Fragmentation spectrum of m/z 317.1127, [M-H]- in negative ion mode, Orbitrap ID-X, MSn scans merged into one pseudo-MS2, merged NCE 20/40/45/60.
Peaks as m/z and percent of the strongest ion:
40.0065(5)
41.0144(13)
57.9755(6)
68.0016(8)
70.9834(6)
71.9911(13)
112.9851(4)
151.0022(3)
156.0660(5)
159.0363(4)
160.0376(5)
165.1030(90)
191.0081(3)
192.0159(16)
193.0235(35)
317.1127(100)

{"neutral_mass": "318.1202", "precursor_ion": "C17H18FN2OS-", "fragments": "193.0235 C9H6FN2S-; 192.0159 C9H5FN2S-", "formula": "C17H19FN2OS", "rdbe": "9", "groups": "amide; benzene ring; thiazole; aryl fluoride", "smiles": "O=C(CCC1CCCC1)Nc1nc(-c2ccc(F)cc2)cs1"}
